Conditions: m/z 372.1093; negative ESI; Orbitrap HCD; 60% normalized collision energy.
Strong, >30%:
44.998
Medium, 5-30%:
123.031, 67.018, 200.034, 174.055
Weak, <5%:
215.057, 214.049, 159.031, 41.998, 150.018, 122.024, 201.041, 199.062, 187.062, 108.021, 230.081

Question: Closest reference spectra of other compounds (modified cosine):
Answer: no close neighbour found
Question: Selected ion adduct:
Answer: [M+HCOO]-
Question: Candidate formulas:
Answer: C18H17NO5 (+1.3 ppm), C13H18ClF4N3 (-4.4 ppm), C12H18N5O4P (+4.5 ppm), C16H22FNOS2 (-4.9 ppm); 22 CHNOPSFCl formulas within 5 ppm
Question: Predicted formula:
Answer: C18H17NO5
Question: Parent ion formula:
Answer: C19H18NO7-
Question: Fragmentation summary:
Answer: 41.998 CNO-
Question: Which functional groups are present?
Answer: amide, alcohol, methoxy, benzene ring, furan
Question: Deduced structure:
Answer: c1(C(=O)NCC(O)(c2ccoc2)c2ccco2)ccc(OC)cc1
